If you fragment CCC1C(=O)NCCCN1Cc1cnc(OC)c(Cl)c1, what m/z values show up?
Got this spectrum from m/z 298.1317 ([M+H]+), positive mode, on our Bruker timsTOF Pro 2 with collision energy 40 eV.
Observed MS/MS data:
m/z	relative abundance
86.9997	0.34
92.0503	0.03
93.0549	0.02
95.0246	0.03
98.9993	0.03
114.9937	0.06
126.0115	0.04
128.0228	0.05
128.0429	0.04
130.0276	0.03
131.0268	0.02
156.0224	1.00
CCS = 171.4
